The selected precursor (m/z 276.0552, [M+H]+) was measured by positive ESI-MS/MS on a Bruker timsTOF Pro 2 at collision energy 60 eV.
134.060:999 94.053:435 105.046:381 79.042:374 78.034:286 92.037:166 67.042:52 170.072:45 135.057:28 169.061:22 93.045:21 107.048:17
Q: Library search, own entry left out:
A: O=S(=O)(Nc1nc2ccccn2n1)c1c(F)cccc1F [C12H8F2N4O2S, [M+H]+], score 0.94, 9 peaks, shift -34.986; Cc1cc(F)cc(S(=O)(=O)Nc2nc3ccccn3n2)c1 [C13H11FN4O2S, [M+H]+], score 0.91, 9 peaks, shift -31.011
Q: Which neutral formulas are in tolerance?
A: C12H15Cl2NO2 (-0.2 ppm), C11H9N5O2S (+0.8 ppm), C18H10ClN (-8.2 ppm); 38 CHNOPSFCl formulas within 10 ppm
Q: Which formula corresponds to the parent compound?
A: C11H9N5O2S
Q: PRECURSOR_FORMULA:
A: C11H10N5O2S+
Q: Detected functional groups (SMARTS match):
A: sulfonamide, pyridine
Q: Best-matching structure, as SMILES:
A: c1ccc2nc(NS(=O)(=O)c3cccnc3)nn2c1
Q: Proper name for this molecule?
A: N-{[1,2,4]triazolo[1,5-a]pyridin-2-yl}pyridine-3-sulfonamide
